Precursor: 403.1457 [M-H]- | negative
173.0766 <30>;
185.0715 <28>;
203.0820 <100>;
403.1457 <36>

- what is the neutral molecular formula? C24H21FN2O3
- Assign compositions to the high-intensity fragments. 203.0820 C11H11N2O2-, 185.0715 C11H9N2O-, 173.0766 C12H10F-
- Propose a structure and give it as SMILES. CC(C(=O)Nc1cc(C#N)ccc1CCCC(=O)O)c1ccc(F)c2ccccc12
- Known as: ONO-AE3-208
- Which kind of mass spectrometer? Orbitrap ID-X
- CE: NCE 30
